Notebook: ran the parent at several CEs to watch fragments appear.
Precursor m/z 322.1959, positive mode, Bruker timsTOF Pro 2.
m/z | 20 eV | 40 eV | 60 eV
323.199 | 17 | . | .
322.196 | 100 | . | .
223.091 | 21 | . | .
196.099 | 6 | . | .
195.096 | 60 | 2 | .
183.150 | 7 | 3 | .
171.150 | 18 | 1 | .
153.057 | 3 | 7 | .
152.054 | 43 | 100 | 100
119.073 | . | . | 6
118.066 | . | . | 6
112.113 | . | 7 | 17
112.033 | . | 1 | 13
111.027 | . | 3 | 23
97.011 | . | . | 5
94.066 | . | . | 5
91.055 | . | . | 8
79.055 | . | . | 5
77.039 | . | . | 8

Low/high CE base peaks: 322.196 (C17H28N3OS+) / 152.054 (C8H10NS+).
ADDUCT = [M+H]+
FRAGMENTS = 223.091 C11H15N2OS+; 195.096 C10H15N2S+; 171.150 C9H19N2O+; 152.054 C8H10NS+; 112.113 C7H14N+
FORMULA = C17H27N3OS
SMILES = CC1CCCN(C(=O)CN(C)Cc2nc3c(s2)CCCC3)C1
